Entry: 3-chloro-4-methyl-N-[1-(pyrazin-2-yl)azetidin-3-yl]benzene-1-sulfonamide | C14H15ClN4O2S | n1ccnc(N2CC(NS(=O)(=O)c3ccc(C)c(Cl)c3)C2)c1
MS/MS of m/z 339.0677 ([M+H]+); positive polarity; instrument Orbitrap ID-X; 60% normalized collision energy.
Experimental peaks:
mid (5–30 %): [81.0444, 97.0393, 107.0601, 125.0150, 134.0711, 153.0212]
high (> 30 %): [108.0553, 120.0553]
